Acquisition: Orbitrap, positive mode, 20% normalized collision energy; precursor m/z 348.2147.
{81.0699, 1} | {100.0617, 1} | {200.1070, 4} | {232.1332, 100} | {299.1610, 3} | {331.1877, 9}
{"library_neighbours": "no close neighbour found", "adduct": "[M+NH4]+", "neutral_mass": "330.1804", "candidate_formulas": "C18H25F3O2 (+0.6 ppm), C16H22N6O2 (+1.4 ppm), C12H27FN2O7 (+2.0 ppm), C13H23FN6O3 (-2.1 ppm), C16H30N2OS2 (+2.8 ppm); 15 CHNOPSFCl formulas within 5 ppm", "formula": "C16H22N6O2", "rdbe": "9", "smiles": "c12c(C)cc(C)cc1C(Nc1nnn(C)n1)CCCN2C(=O)OC"}
